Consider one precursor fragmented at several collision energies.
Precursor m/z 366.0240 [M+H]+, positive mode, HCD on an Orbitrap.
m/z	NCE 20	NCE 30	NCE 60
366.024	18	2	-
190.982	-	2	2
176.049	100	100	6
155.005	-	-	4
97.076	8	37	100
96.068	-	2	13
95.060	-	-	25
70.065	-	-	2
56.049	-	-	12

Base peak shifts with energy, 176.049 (C5H10N3O2S+) first, then 97.076 (C5H9N2+) at the top of the ramp.
Fragments	176.049 C5H10N3O2S+, 97.076 C5H9N2+, 96.068 C5H8N2+, 95.060 C5H7N2+
Formula	C13H14Cl2FN3O2S
Smiles	CC(NS(=O)(=O)c1c(C)cnn1C)c1cc(F)c(Cl)cc1Cl
